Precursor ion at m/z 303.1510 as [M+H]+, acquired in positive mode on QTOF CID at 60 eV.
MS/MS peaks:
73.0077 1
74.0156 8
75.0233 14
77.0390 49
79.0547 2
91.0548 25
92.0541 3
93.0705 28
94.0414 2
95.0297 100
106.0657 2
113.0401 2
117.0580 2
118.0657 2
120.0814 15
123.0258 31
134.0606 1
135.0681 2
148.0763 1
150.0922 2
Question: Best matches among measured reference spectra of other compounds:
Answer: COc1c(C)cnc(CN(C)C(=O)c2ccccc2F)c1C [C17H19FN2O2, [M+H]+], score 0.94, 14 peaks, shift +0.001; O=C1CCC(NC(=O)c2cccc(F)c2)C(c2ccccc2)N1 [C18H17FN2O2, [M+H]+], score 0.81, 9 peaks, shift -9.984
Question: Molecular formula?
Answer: C17H19FN2O2
Question: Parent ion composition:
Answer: C17H20FN2O2+
Question: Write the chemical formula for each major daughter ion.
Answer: 123.0258 C7H4FO+; 95.0297 C6H4F+; 77.0390 C6H5+
Question: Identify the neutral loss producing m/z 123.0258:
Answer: C10H16N2O
Question: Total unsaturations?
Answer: 9
Question: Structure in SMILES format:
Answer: n1cc(C)c(OC)c(C)c1CN(C)C(=O)c1cccc(F)c1
